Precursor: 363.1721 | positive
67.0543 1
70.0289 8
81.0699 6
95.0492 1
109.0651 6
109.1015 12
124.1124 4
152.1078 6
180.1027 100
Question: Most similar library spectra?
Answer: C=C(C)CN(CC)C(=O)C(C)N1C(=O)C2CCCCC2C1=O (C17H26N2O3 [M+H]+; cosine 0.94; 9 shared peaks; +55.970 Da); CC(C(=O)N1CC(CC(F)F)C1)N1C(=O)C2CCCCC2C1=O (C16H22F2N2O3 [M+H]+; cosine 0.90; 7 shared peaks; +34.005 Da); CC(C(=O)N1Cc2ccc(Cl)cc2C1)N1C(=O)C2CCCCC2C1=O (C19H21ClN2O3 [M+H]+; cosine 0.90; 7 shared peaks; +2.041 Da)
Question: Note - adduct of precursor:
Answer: [M+H]+
Question: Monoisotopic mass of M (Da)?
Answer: 362.1642
Question: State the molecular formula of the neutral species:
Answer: C19H23FN2O4
Question: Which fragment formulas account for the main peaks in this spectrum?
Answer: 124.1124 C8H14N+, 109.0651 C7H9O+, 81.0699 C6H9+, 70.0289 C3H4NO+
Question: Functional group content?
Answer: amide; imide; benzene ring; aryl fluoride
Question: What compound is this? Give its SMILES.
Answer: C(=O)(Nc1ccc(F)cc1OCC)C(C)N1C(=O)C2CCCCC2C1=O
Question: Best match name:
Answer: 2-(1,3-dioxo-octahydro-1H-isoindol-2-yl)-N-(2-ethoxy-4-fluorophenyl)propanamide
Question: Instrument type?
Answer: Bruker timsTOF Pro 2
Question: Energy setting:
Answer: 40 eV
Question: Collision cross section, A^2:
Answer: 187.2
